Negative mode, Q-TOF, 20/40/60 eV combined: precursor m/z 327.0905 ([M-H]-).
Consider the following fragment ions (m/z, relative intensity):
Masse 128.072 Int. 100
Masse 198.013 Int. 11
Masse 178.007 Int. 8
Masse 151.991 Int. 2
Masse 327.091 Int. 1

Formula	C15H18ClFN2O3
Rdbe	7
Smiles	CC1(C(=O)O)CCCN1CCC(=O)Nc1ccc(Cl)cc1F
